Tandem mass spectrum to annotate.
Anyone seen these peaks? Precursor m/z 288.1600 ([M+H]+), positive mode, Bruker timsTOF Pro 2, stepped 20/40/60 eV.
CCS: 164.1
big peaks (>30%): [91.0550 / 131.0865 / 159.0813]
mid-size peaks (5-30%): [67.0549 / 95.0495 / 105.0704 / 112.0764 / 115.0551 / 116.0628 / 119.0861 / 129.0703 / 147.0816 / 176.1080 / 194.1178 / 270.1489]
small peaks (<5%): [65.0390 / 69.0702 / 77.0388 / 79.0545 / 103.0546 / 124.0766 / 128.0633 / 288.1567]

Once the [M+H]+ adduct is accounted for, M = 288.1600 - 1.0073 = 287.1527 Da.
Exam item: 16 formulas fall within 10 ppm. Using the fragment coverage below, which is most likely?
C8H23FN5O3P +1.6 ppm, 72%
C17H21NO3 +2.0 ppm, 100%
C7H19F2N7O3 +3.4 ppm, 69%
C11H22N5O2P +5.6 ppm, 68%
C10H18FN7O2 +7.4 ppm, 95%
Since C17H21NO3 explains more fragment intensity than any rival, it was chosen (+2.0 ppm, RDBE 8).
Which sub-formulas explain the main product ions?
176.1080 C11H14NO+, loss of C6H8O2
159.0813 C11H11O+, loss of C6H11NO2
147.0816 C10H11O+, loss of C7H11NO2
131.0865 C10H11+, loss of C7H11NO3
91.0550 C7H7+, loss of C10H15NO3; benzyl/tropylium
Assign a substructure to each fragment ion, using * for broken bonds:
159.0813 *CC(Cc1ccccc1C)C(*)=O
147.0816 *C(=O)C(*)Cc1ccccc1C
131.0865 *CC(*)Cc1ccccc1C
91.0550 *c1ccccc1C
ID: Cc1ccccc1CC(CNC(=O)C1CC=CC1)C(=O)O  FORMULA: C17H21NO3
